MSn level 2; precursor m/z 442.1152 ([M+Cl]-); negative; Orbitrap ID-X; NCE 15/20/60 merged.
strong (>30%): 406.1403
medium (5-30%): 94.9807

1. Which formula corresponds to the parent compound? C20H20F3N3O3
2. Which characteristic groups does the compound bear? amide; lactam; benzene ring; pyridine; piperazine; trifluoromethyl
3. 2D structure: CC(C)Oc1cncc(C(=O)N2CCNC(=O)C2c2ccc(C(F)(F)F)cc2)c1
